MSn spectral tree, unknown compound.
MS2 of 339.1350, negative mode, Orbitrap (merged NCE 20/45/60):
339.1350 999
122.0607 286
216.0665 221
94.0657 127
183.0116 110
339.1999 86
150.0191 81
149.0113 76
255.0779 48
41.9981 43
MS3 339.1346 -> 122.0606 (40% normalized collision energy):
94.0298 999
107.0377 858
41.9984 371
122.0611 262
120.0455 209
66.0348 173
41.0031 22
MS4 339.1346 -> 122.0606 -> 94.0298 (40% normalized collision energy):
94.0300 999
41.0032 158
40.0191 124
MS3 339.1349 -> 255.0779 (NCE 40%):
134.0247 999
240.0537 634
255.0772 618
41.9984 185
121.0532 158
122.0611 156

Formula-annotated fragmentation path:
C19H19N2O4- -(C12H11NO3)-> C7H8NO- -(C2H4)-> C5H4NO-
C19H19N2O4- -(C5H8O)-> C14H11N2O3-
Adduct: [M-H]-. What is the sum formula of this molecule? C19H20N2O4. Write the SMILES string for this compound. CCc1cc(C(=O)Nc2ccc3c(c2)OC2(CCCC2)O3)cc(=O)[nH]1.
